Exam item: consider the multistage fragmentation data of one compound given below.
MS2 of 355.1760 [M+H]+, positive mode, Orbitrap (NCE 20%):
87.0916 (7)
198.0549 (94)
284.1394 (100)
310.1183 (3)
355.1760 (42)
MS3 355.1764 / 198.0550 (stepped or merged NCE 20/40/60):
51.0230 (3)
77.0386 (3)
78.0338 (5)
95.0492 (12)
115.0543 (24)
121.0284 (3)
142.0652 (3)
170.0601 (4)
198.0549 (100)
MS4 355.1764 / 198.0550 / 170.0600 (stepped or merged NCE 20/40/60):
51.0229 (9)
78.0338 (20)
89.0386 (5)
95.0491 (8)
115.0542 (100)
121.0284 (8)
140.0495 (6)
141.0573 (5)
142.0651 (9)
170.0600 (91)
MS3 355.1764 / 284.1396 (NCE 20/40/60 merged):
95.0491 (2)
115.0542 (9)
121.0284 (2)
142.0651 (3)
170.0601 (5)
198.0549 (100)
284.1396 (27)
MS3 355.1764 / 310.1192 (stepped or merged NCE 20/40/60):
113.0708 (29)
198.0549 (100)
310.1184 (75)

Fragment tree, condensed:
C19H23N4O3+, minus C7H15N3O gives C12H8NO2+, minus CO gives C11H8NO+
C19H23N4O3+, minus C3H5NO gives C16H18N3O2+
C19H23N4O3+, minus C2H7N gives C17H16N3O3+
1. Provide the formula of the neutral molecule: C19H22N4O3
2. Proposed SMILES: CCNC(=O)N1CCN(C(=O)c2cnccc2Oc2ccccc2)CC1
